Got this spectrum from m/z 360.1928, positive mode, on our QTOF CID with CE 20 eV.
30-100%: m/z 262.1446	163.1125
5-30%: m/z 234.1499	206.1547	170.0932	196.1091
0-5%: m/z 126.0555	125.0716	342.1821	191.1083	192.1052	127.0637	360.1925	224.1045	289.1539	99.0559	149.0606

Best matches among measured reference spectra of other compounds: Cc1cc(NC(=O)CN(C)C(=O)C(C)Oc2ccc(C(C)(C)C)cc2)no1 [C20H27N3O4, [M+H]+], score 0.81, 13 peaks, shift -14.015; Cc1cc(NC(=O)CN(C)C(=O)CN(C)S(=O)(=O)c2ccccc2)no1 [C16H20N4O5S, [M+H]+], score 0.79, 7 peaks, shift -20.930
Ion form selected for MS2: [M+H]+
Give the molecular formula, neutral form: C19H25N3O4
Which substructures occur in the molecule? amide; benzene ring
Top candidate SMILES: Cc1cc(NC(=O)CN(C)C(=O)C(C)Oc2cccc(C(C)C)c2)no1
